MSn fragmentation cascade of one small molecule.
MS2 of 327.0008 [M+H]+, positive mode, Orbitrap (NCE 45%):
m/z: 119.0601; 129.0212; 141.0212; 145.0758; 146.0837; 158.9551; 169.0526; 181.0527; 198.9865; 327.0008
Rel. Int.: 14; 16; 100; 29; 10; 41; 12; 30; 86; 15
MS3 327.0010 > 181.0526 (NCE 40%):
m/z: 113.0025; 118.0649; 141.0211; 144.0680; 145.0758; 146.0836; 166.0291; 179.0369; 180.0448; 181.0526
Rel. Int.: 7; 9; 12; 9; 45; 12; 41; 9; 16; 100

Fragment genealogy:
C12H13BrClN4+ -(C3H3BrN2)-> C9H10ClN2+
Which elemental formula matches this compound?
C12H12BrClN4
Annotation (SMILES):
Clc1cnccc1N1CC(Cn2cc(Br)cn2)C1
